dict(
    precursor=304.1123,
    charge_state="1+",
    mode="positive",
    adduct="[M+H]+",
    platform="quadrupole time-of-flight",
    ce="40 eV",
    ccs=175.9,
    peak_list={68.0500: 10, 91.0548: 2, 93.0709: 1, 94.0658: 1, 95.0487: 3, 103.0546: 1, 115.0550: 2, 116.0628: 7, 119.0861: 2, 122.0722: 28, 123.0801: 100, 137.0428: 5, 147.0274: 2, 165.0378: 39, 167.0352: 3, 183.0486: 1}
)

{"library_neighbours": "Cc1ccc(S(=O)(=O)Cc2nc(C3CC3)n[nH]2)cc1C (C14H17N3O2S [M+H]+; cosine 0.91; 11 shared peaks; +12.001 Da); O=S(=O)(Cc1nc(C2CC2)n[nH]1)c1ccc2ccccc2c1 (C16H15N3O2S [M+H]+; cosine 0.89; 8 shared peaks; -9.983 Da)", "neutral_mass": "303.1041", "formula": "C15H17N3O2S", "fragments": "165.0378 C9H9OS+; 122.0722 C6H8N3+; 116.0628 C9H8+", "diagnostic_ions": "91.0548 = benzyl/tropylium", "smiles": "O=S(=O)(Cc1nc(C2CC2)n[nH]1)c1ccc2c(c1)CCC2"}
